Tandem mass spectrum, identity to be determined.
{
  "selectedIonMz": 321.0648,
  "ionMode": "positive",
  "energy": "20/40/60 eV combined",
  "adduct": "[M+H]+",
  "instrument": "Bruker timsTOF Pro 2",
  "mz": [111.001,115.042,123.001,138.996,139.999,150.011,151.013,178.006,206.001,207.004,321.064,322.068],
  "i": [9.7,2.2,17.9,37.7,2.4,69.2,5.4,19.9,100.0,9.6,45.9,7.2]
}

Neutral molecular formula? C15H13ClN2O4. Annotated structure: O=C(O)C1CCN(C(=O)c2ncoc2-c2ccccc2Cl)C1. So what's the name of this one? 1-[5-(2-chlorophenyl)-1,3-oxazole-4-carbonyl]pyrrolidine-3-carboxylic acid.
